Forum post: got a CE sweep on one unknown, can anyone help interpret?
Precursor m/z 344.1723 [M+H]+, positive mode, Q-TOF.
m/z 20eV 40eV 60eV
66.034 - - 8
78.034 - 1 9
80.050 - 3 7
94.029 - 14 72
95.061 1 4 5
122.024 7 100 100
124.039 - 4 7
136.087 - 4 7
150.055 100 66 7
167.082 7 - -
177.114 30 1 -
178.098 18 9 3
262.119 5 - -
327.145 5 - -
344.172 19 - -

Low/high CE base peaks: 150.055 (C8H8NO2+) / 122.024 (C6H4NO2+).
{"fragments": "178.098 C9H12N3O+; 177.114 C9H13N4+; 150.055 C8H8NO2+; 122.024 C6H4NO2+; 94.029 C5H4NO+", "formula": "C17H21N5O3", "smiles": "C(=O)(NC1CCC(=O)NC1c1ccnn1C)c1cccnc1OCC"}
